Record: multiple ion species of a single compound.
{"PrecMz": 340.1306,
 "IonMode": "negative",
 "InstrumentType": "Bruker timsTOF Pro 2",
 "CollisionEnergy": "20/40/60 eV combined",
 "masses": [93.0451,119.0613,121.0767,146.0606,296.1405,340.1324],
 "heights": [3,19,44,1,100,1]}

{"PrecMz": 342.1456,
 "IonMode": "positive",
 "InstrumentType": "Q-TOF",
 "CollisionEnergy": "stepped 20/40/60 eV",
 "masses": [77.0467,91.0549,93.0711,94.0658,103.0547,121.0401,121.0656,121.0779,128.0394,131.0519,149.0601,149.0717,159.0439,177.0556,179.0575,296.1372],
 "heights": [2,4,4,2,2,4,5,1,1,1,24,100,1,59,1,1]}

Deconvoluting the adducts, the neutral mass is 341.1379 from 340.1306 as [M-H]-; 341.1383 from 342.1456 as [M+H]+.
Which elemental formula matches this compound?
C18H19N3O4
Q: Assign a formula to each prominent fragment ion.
from the [M+H]+ precursor, 177.0556 C10H9O3+; 149.0717 C8H9N2O+; 149.0601 C9H9O2+; 121.0656 C8H9O+; 121.0401 C6H5N2O+
Q: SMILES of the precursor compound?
O=C(NC(C(=O)O)c1ccc2c(c1)CCO2)c1cnn2c1CCCC2
